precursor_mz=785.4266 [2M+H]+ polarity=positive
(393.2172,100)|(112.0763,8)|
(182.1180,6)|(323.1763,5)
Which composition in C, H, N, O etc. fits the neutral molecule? C24H28N2O3. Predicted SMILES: CC(C)C(=O)N1CCC(C(=O)Nc2cccc(-c3ccc4c(c3)CCO4)c2)CC1. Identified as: N-[3-(2,3-dihydro-1-benzofuran-5-yl)phenyl]-1-(2-methylpropanoyl)piperidine-4-carboxamide. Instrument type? Bruker timsTOF Pro 2. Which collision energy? 40 eV. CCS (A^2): 278.4.
